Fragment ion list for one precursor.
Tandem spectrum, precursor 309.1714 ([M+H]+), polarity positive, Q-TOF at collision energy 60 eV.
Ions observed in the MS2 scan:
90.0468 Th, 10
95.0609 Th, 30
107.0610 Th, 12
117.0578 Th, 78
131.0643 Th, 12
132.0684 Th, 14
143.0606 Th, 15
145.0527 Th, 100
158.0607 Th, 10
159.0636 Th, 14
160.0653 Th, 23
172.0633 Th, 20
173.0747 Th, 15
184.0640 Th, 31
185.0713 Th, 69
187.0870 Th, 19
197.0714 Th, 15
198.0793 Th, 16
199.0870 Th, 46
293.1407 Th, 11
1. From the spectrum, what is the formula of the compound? C18H20N4O
2. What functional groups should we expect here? methoxy, aniline nitrogen, benzene ring, pyridine, piperidine, pyrazole
3. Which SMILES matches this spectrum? COc1cccc2c(N3CCC(c4ccn[nH]4)CC3)ccnc12
